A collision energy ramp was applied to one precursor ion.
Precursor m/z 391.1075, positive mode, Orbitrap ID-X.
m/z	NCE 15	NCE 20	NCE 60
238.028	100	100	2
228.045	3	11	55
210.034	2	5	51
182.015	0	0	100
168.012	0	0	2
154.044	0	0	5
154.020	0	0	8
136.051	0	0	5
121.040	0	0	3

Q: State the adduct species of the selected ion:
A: [M+H]+
Q: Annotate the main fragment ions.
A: 238.028 C9H8N3O3S+
Q: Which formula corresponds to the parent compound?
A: C17H18N4O5S
Q: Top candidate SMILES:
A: COc1ccc(NC(=O)Cn2ncc3c(c2=O)N(C)C(=O)CS3)c(OC)c1
